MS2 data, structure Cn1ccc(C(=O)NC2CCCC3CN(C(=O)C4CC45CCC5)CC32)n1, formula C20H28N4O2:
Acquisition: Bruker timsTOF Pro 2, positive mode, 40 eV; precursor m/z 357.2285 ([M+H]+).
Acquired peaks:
abundant [30-100%]: 249.172, 124.113, 109.040, 81.070. less abundant [5-30%]: 79.054, 232.145, 95.086, 231.161.
CCS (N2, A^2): 183.2
